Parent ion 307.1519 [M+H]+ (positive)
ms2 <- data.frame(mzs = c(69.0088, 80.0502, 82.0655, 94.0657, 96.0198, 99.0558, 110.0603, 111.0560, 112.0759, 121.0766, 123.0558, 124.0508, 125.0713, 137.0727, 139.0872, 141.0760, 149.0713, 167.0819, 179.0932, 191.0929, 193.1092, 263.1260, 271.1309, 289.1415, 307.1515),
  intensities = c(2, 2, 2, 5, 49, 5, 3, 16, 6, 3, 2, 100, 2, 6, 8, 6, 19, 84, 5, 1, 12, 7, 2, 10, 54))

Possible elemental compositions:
C13H18N6O3 (+1.9 ppm), C18H23FOS (-2.4 ppm), C13H21ClF2N4 (+7.7 ppm), C14H27O3PS (+9.1 ppm), C13H20F6O (+9.1 ppm); 31 CHNOPSFCl formulas within 10 ppm
Give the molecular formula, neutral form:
C13H18N6O3
Formula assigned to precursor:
C13H19N6O3+
Major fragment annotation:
289.1415 C13H17N6O2+, 193.1092 C9H13N4O+, 167.0819 C8H11N2O2+, 149.0713 C8H9N2O+, 139.0872 C7H11N2O+, 124.0508 C5H6N3O+, 111.0560 C5H7N2O+, 96.0198 C3H2N3O+
Identity:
2-ethyl-N-[(3S,4S)-4-[(1-methyl-1H-pyrazol-4-yl)oxy]oxolan-3-yl]-2H-1,2,3-triazole-4-carboxamide
Suggested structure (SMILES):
CCn1ncc(C(=O)NC2COCC2Oc2cnn(C)c2)n1
Instrument:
Bruker timsTOF Pro 2
Which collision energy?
stepped 20/40/60 eV
CCS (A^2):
172.8
